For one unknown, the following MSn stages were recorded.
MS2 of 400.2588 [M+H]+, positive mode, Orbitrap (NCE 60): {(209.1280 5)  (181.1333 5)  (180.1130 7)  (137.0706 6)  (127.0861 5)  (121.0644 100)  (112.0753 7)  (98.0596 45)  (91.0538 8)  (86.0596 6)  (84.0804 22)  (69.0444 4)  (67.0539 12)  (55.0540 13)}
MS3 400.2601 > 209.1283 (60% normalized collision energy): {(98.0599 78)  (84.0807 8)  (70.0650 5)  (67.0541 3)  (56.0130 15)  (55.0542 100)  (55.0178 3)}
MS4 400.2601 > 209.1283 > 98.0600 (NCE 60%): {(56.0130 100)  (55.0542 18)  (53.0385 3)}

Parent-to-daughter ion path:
C23H34N3O3+ -(C12H17NO)-> C11H17N2O2+ -(C6H9NO)-> C5H8NO+
Q: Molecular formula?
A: C23H33N3O3
Q: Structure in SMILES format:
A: COc1cccc(CC(NC(=O)C2CCCN(C(=O)N3CCCC3)C2)C2CC2)c1
